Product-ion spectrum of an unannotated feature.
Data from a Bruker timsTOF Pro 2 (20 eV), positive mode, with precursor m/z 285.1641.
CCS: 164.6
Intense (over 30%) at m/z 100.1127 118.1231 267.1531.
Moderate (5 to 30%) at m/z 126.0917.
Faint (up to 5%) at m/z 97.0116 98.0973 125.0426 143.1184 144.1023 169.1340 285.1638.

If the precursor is [M+H]+, then M = 285.1641 - 1.0073 = 284.1568 Da.
Of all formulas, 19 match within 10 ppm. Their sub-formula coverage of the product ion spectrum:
C9H19F3N6O -1.5 ppm, 77%
C14H24N2O2S +3.4 ppm, 98%
C11H22F2N2O4 +7.2 ppm, 85%
Best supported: C14H24N2O2S, mass error +3.4 ppm, RDBE 4.
My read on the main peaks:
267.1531 C14H23N2OS+, loss of water (H2O)
169.1340 C9H17N2O+, loss of C5H8OS
126.0917 C7H12NO+, loss of C7H13NOS
125.0426 C7H9S+, loss of C7H16N2O2
118.1231 C6H16NO+, loss of C8H9NOS
100.1127 C6H14N+, loss of C8H11NO2S
98.0973 C6H12N+, loss of C8H13NO2S
Substructure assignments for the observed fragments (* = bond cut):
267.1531 *C(C)(C)CN(CC)C(=O)NC(C)Cc1ccsc1
169.1340 *C(C)NC(=O)N(CC)CC(*)(C)C
126.0917 *C(=O)N(CC)CC(*)(C)C
125.0426 *C(C)Cc1ccsc1
Identified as CCN(CC(C)(C)O)C(=O)NC(C)Cc1ccsc1 (molecular formula C14H24N2O2S).
